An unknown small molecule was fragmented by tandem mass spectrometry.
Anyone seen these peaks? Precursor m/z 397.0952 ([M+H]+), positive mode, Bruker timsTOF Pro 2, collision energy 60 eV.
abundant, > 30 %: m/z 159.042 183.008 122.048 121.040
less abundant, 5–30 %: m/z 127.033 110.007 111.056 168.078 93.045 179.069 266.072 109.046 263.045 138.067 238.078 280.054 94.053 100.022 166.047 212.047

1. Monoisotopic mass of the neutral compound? 396.0868
2. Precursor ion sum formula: C17H16F3N4O2S+
3. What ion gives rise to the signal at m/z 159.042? C8H6F3+
4. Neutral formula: C17H15F3N4O2S
5. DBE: 11
6. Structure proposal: Cn1c(N)c(-c2csc(Cc3cccc(C(F)(F)F)c3)n2)c(=O)n(C)c1=O
